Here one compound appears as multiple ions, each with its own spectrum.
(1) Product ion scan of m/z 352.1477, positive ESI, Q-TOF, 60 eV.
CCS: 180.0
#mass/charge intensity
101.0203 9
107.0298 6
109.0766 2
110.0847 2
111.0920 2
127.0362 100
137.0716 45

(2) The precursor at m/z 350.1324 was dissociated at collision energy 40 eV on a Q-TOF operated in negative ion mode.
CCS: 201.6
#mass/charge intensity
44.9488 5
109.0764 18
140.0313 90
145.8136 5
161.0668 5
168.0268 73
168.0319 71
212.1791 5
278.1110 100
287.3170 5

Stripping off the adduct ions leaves 351.1404 from 352.1477 as [M+H]+; 351.1397 from 350.1324 as [M-H]-.
What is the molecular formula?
C17H19F2N3O3
Product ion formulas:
from the [M-H]- precursor, 278.1110 C14H14F2N3O-, 168.0268 C8H4F2NO-, 140.0313 C7H4F2N-, 109.0764 C6H9N2-
Best-matching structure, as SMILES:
Cc1nn(C)c(C)c1C(=O)N(CCC(=O)O)Cc1ccc(F)c(F)c1
Compound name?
3-{N-[(3,4-difluorophenyl)methyl]-1-(1,3,5-trimethyl-1H-pyrazol-4-yl)formamido}propanoic acid
